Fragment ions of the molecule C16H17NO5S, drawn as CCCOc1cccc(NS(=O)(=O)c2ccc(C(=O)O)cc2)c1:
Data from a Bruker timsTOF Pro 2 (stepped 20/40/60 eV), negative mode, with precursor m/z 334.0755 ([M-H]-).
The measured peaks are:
<pre>
(334.076,100%)
(248.039,29%)
(247.031,21%)
(290.086,20%)
(183.069,18%)
(139.994,16%)
(182.061,15%)
(141.001,14%)
</pre>
